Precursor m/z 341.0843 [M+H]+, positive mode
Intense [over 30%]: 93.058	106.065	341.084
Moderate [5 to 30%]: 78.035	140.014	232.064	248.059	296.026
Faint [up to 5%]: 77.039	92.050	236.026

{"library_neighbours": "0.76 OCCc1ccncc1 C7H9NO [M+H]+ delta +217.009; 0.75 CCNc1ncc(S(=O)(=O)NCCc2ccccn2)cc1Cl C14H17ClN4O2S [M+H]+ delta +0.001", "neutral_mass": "340.0761", "candidate_formulas": "C7H16F4N6OS2 (+2.1 ppm), C11H20N2O6S2 (+2.2 ppm), C14H17ClN4O2S (+2.8 ppm); 106 CHNOPSFCl formulas within 10 ppm", "formula": "C14H17ClN4O2S", "smiles": "CCNc1ncc(S(=O)(=O)NCCc2cccnc2)cc1Cl", "name": "5-chloro-6-(ethylamino)-N-[2-(pyridin-3-yl)ethyl]pyridine-3-sulfonamide", "instrument": "Bruker timsTOF Pro 2", "collision_energy": "stepped 20/40/60 eV", "ccs": "169.1"}
